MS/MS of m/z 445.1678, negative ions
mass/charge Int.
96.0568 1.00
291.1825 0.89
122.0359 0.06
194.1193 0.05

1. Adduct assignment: [M+Cl]-
2. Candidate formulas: C19H30N4O4S (-0.9 ppm), C22H29F3N2S (-4.8 ppm), C16H29ClF2N6O2 (-6.0 ppm), C19H30ClF3N2O2 (+8.8 ppm); 99 CHNOPSFCl formulas within 10 ppm
3. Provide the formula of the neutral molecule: C19H30N4O4S
4. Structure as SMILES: Cc1cc(NC(=O)CN2CCCC3(CCOCC3)C2)n(C2CCS(=O)(=O)C2)n1
5. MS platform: Bruker timsTOF Pro 2
6. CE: 60 eV
7. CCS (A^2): 206.2
